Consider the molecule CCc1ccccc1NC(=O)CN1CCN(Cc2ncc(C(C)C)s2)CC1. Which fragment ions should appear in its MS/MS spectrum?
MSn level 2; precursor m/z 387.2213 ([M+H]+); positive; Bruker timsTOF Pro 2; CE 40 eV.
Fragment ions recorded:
BEGIN PEAKS
97.0766/22% C5H9N2+
98.0845/79% C5H10N2+
99.0922/30% C5H11N2+
111.0925/100% C6H11N2+
113.0428/21%
140.0537/35% C7H10NS+
160.0766/19% C10H10NO+
260.1766/60% C15H22N3O+
END PEAKS
Collision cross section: 201.0
